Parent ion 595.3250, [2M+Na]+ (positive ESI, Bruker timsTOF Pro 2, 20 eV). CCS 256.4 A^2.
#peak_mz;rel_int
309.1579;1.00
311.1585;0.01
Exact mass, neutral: 286.1681
Based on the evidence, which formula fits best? C17H22N2O2
Note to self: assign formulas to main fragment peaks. 309.1579 C17H22N2NaO2+
